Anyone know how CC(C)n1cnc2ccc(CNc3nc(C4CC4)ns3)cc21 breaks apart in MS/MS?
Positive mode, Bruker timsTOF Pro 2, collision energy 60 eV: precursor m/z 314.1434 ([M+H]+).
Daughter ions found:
pico 77.0392 intens. 3 C6H5+,
pico 100.0220 intens. 3,
pico 104.0499 intens. 9,
pico 105.0560 intens. 5,
pico 119.0611 intens. 2 C7H7N2+,
pico 131.0608 intens. 100 C8H7N2+,
pico 132.0681 intens. 60 C8H8N2+,
pico 142.0437 intens. 3 C5H8N3S+
